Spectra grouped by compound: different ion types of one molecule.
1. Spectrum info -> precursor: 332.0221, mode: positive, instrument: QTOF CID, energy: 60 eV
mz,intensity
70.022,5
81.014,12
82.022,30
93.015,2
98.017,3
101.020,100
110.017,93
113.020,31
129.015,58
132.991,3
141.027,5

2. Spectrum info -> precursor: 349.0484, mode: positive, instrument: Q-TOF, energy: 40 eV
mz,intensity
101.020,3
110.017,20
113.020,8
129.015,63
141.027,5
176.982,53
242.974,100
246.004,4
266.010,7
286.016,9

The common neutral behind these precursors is 331.0148 from 332.0221 as [M+H]+; 331.0146 from 349.0484 as [M+NH4]+.
formula: C10H9F4NO5S
fragments: from the [M+H]+ precursor, 110.017 C6H3FO+, 81.014 C5H2F+
smiles: CC(NS(=O)(=O)c1c(F)cccc1OC(F)(F)F)C(=O)O
name: 2-[2-fluoro-6-(trifluoromethoxy)benzenesulfonamido]propanoic acid
